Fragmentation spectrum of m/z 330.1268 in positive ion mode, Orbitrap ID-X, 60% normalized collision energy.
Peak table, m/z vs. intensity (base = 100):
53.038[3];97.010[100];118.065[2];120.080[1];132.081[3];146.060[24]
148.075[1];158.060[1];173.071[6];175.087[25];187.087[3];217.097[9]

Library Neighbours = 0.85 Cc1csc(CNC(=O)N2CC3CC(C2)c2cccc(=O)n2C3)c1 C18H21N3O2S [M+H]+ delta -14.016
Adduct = [M+H]+
Neutral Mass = 329.1198
Candidate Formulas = C17H19N3O2S (-0.8 ppm), C11H18F3N3O5 (-1.0 ppm), C8H21FN7O2PS (-1.2 ppm), C15H13F2N7 (-1.6 ppm), C25H15N (-2.8 ppm); 25 CHNOPSFCl formulas within 5 ppm
Formula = C17H19N3O2S
Rdbe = 10
Smiles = CC(=O)N1CCc2ccc(NC(=O)NCc3cccs3)cc2C1
